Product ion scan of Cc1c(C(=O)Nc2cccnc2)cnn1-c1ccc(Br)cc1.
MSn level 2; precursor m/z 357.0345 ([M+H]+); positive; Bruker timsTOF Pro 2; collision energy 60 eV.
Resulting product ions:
1) (156.069,100)
2) (155.061,79)
3) (184.064,65)
4) (129.057,32)
5) (262.982,31)
6) (121.040,30)
7) (95.061,27)
8) (96.044,11)
Ion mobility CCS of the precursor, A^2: 185.3
